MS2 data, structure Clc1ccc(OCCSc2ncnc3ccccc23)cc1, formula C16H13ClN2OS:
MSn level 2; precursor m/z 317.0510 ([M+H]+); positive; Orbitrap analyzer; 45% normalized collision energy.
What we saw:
91.0539 8 C7H7+
118.0524 4
127.0307 10 C7H8Cl+
155.0258 8 C8H8ClO+
162.0246 90 C8H6N2S+
163.0325 100 C8H7N2S+
189.0483 4 C10H9N2S+
317.0525 4
